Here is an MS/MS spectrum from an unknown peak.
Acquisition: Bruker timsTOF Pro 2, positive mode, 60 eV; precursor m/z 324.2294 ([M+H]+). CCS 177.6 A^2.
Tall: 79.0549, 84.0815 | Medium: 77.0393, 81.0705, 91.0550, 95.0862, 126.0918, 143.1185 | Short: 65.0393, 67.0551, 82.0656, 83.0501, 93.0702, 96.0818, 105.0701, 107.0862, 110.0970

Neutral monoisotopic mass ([M+H]+): 324.2294 - 1.0073 = 323.2221 Da
Against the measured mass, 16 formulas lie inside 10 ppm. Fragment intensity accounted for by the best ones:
C17H29N3O3 +3.8 ppm, 96%
C11H30N7O2P +7.0 ppm, 93%
C22H29NO -8.6 ppm, 92%
Assigned: C17H29N3O3; ppm error +3.8; rings + double bonds 5.
MS2 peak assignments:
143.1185 C7H15N2O+, loss of C10H15NO2
126.0918 C7H12NO+, loss of C10H18N2O2
91.0550 C7H7+, loss of C10H23N3O3
84.0815 C5H10N+, loss of C12H20N2O3; tetrahydropyridinium (piperidine type)
81.0705 C6H9+, loss of C11H21N3O3
79.0549 C6H7+, loss of C11H23N3O3
77.0393 C6H5+, loss of C11H25N3O3
Annotation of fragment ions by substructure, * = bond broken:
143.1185 *N1CCCC(NC(C)=O)C1
84.0815 *C1CCCN(*)C1
Hence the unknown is CC(=O)NC1CCCN(C(=O)CNC2(C3CC3)CCOCC2)C1, corresponding to C17H29N3O3.
